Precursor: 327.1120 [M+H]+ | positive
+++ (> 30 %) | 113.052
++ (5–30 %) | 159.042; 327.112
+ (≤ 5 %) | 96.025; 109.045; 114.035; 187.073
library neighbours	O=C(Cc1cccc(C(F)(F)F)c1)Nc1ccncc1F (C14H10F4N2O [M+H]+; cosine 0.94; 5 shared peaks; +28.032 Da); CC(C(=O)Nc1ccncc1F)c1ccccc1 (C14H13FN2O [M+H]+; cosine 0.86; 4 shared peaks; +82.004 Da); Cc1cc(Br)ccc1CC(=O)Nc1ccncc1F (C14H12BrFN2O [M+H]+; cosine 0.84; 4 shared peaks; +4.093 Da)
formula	C16H14F4N2O
precursor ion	C16H15F4N2O+
smiles	C(=O)(Nc1ccncc1F)C(CC)c1cccc(C(F)(F)F)c1
name	N-(3-fluoropyridin-4-yl)-2-[3-(trifluoromethyl)phenyl]butanamide
instrument	Bruker timsTOF Pro 2
collision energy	stepped 20/40/60 eV
ccs	175.8
